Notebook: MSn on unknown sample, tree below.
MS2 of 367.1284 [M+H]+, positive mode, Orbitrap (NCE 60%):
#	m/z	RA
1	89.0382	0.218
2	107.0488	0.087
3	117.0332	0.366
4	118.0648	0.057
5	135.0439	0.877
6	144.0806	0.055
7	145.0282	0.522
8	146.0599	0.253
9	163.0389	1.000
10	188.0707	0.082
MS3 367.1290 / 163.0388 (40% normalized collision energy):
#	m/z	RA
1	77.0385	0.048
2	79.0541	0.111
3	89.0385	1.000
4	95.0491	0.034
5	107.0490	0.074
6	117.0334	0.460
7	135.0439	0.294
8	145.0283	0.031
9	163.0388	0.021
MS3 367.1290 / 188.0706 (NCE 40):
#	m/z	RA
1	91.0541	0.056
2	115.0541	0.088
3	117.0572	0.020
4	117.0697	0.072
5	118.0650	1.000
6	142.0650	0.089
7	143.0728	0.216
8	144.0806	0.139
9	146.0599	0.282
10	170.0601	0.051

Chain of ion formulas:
C20H19N2O5+, minus C11H12N2O2 gives C9H7O3+
C20H19N2O5+, minus C9H9NO3 gives C11H10NO2+
- From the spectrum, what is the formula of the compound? C20H18N2O5
- Structure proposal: c1ccc2[nH]cc(CC(NC(=O)C=Cc3ccc(O)c(O)c3)C(=O)O)c2c1
- Identify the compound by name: N-Caffeoyltryptophan
- List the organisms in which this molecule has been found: Coffea canephora
